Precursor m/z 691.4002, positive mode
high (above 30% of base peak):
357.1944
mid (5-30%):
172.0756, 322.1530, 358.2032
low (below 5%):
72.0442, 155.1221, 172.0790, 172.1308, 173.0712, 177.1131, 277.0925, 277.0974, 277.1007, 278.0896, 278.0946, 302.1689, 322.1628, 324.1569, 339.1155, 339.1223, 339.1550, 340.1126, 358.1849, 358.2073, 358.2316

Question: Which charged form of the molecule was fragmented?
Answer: [2M+Na]+
Question: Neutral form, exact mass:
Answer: 334.2057
Question: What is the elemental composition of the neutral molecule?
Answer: C19H27FN2O2
Question: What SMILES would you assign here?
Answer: CN(CC1CCOC1)C(=O)NC(c1ccccc1F)C1CCCC1
Question: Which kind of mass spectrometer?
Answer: Bruker timsTOF Pro 2
Question: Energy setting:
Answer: 60 eV
Question: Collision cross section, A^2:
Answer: 258.6
